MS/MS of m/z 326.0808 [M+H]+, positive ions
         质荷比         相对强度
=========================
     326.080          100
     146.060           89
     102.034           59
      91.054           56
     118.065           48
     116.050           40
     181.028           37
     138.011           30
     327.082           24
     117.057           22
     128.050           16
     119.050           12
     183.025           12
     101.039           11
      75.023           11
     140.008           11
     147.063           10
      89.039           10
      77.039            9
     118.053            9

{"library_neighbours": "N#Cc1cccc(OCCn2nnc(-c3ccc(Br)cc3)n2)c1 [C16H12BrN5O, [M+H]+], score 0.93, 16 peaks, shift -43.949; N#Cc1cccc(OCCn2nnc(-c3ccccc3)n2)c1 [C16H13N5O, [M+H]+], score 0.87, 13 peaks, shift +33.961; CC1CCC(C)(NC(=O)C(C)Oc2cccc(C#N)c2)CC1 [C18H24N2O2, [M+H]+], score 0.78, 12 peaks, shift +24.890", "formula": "C16H12ClN5O", "fragments": "146.060 C9H8NO+, 102.034 C7H4N+, 91.054 C7H7+", "smiles": "N#Cc1cccc(OCCn2nnc(-c3ccc(Cl)cc3)n2)c1", "instrument": "Bruker timsTOF Pro 2", "collision_energy": "20/40/60 eV combined", "ccs": "172.0"}
